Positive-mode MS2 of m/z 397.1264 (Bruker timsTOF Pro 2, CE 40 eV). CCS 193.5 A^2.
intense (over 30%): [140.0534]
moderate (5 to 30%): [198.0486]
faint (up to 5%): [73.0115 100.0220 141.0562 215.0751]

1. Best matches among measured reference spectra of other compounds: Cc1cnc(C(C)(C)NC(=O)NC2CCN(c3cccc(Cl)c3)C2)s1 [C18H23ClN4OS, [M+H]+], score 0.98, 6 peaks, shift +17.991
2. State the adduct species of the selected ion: [M+H]+
3. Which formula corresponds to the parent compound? C18H22ClFN4OS
4. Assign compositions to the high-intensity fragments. 198.0486 C10H10ClFN+, 140.0534 C7H10NS+
5. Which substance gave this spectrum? 1-[1-(4-chloro-3-fluorophenyl)pyrrolidin-3-yl]-3-[2-(5-methyl-1,3-thiazol-2-yl)propan-2-yl]urea
6. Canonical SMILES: Cc1cnc(C(C)(C)NC(=O)NC2CCN(c3ccc(Cl)c(F)c3)C2)s1
